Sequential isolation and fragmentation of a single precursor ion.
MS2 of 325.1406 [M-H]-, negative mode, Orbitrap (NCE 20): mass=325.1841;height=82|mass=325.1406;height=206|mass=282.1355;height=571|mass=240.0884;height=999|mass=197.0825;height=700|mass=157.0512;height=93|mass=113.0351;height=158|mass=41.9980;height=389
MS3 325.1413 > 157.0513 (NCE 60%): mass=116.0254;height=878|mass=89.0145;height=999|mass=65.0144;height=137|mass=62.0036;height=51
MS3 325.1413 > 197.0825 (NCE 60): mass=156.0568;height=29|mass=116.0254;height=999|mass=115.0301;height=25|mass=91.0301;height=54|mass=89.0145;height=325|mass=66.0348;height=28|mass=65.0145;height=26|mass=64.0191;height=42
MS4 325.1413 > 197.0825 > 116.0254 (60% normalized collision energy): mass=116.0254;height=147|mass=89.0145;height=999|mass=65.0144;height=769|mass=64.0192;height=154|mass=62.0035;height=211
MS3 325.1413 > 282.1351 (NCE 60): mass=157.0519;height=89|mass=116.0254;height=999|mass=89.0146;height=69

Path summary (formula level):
C16H17N6O2- -(C8H12N2O2)-> C8H5N4-
C16H17N6O2- -(C5H8N2O2)-> C11H9N4- -(C5H7N)-> C6H2N3-
C16H17N6O2- -(CHNO)-> C15H16N5O-
What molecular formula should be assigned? C16H18N6O2. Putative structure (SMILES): CC(C)NC(=O)Cc1nnc2cc(-c3nc(C4CC4)no3)ccn12. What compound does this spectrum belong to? 2-[7-(3-CYCLOPROPYL-1,2,4-OXADIAZOL-5-YL)-[1,2,4]TRIAZOLO[4,3-A]PYRIDIN-3-YL]-N-(PROPAN-2-YL)ACETAMIDE.
